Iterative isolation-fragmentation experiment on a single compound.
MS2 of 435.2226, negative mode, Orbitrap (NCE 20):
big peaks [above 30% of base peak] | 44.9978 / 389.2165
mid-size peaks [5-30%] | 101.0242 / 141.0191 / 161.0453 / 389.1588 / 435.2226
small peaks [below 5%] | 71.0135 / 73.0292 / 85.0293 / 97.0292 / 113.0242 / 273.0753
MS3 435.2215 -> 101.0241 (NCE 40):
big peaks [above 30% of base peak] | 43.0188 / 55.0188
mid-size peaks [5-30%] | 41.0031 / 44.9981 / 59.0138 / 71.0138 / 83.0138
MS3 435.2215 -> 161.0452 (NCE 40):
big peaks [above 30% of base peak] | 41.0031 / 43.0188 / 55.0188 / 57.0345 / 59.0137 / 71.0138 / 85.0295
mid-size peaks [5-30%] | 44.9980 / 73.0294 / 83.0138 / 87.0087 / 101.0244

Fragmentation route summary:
C20H35O10- -(C16H30O7)-> C4H5O3-
C20H35O10- -(C14H26O5)-> C6H9O5-
Precursor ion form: [M+HCOO]-. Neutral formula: C19H34O8. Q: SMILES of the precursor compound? C1(C)(C)CC(O)C(OC2OC(CO)C(O)C(O)C2O)C(C)C1C=CC(C)O.
